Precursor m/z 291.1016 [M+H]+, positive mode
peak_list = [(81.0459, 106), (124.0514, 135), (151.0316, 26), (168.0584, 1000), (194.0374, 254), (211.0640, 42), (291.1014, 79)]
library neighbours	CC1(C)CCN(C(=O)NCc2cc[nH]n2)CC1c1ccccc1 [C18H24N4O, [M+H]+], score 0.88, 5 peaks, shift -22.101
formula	C14H15ClN4O
precursor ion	C14H16ClN4O+
rdbe	9
groups	urea; benzene ring; pyrazole; aryl chloride
smiles	c1(CNC(=O)N2CCc3cc(Cl)ccc3C2)cc[nH]n1
instrument	Bruker timsTOF Pro 2
collision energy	20 eV
ccs	169.0
